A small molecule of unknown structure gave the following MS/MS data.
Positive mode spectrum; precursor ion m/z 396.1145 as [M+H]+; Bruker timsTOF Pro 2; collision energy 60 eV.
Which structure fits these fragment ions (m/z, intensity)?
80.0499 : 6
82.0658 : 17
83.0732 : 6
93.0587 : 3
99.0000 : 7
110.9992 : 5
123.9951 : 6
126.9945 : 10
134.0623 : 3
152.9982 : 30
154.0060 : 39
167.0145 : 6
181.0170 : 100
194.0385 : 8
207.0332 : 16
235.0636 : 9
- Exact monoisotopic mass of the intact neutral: 395.1070
- Parent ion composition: C18H23ClN3O3S+
- Major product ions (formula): 181.0170 C8H6ClN2O+; 154.0060 C7H5ClNO+; 82.0658 C5H8N+
- Ion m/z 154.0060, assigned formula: C7H5ClNO+
- Identify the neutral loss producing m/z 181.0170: C10H17NO2S
- MolecularFormula: C18H22ClN3O3S
- Calc. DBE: 9
- Functional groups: amide; aniline nitrogen; benzene ring; piperidine; aryl chloride
- SMILES: CC1CN(C(=O)C2CCN(c3noc4ccc(Cl)cc34)CC2)CCS1=O
